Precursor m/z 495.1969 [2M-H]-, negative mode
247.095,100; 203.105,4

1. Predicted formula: C10H12N6O2
2. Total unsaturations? 8
3. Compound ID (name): 1-{[1,2,3,4]tetrazolo[1,5-b]pyridazin-6-yl}piperidine-3-carboxylic acid
4. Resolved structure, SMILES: O=C(O)C1CCCN(c2ccc3nnnn3n2)C1
5. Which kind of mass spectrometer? Bruker timsTOF Pro 2
6. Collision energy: 20 eV
7. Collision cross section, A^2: 215.8
